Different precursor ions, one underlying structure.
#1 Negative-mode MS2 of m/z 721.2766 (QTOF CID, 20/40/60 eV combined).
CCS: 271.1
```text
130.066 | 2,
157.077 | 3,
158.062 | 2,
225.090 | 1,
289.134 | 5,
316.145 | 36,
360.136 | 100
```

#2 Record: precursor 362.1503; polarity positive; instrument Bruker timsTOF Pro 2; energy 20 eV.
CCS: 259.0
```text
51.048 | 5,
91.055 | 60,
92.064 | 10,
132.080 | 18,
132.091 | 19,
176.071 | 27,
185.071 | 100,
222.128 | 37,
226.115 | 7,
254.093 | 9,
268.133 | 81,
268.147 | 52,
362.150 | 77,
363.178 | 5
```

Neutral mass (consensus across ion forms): 361.1419 from 721.2766 as [2M-H]-, 361.1430 from 362.1503 as [M+H]+
Q: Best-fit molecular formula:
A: C21H19N3O3
Q: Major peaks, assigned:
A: from the [M+H]+ precursor, 185.071 C11H9N2O+; 176.071 C10H10NO2+; 132.080 C9H10N+; 92.064 C7H8+; 91.055 C7H7+
Q: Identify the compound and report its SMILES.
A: O=C(O)C1Cc2ccccc2CN1C(=O)c1cnn(Cc2ccccc2)c1
